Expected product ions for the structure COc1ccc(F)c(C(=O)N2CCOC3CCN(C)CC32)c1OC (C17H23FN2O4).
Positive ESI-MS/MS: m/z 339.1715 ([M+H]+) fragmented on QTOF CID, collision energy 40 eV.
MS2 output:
96.0819(4%) C6H10N+ / 139.0195(4%) C7H4FO2+ / 140.0273(14%) C7H5FO2+ / 168.0223(18%) / 182.0617(4%) C9H9FNO2+ / 183.0457(100%) C9H8FO3+ / 226.0878(3%) C11H13FNO3+
